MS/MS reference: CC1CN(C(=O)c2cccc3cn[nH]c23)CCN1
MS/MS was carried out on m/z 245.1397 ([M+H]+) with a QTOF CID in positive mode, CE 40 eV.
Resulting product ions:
INTERMEDIATE, 5-30%: 90.035 | DOMINANT, 30-100%: 145.040 [C8H5N2O+]	117.045 [C7H5N2+]
